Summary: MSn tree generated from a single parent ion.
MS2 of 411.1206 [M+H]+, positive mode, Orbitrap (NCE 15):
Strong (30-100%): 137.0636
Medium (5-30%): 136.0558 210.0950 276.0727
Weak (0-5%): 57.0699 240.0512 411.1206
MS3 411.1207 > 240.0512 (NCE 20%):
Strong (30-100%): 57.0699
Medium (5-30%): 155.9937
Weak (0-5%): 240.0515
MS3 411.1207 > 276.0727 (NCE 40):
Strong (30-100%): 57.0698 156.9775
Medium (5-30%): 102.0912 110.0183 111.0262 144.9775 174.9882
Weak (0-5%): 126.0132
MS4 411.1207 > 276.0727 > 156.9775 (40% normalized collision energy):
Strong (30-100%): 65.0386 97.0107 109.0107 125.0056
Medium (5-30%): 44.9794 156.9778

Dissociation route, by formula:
C19H24FN2O3S2+ -(C8H10FNO2)-> C11H14NOS2+
C19H24FN2O3S2+ -(C8H6FN)-> C11H18NO3S2+ -(C5H13NO2)-> C6H5OS2+
FORMULA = C19H23FN2O3S2
SMILES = CC(C)(C)C(=O)NCCc1ccc(S(=O)(=O)N2CCc3cc(F)ccc32)s1
NAME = N-(2-{5-[(5-fluoro-2,3-dihydro-1H-indol-1-yl)sulfonyl]thiophen-2-yl}ethyl)-2,2-dimethylpropanamide
